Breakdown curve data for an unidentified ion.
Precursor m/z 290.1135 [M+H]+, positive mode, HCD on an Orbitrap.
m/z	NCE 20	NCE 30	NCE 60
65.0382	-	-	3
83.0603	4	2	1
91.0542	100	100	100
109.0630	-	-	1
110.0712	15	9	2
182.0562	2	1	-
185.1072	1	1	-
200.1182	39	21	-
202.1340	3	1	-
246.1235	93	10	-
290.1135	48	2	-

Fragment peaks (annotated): 246.1235 C13H16N3O2+, 200.1182 C12H14N3+, 110.0712 C5H8N3+, 91.0542 C7H7+
Predicted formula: C14H15N3O4
Annotated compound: Z-His-OH
SMILES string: O=C(NC(Cc1cnc[nH]1)C(=O)O)OCc1ccccc1
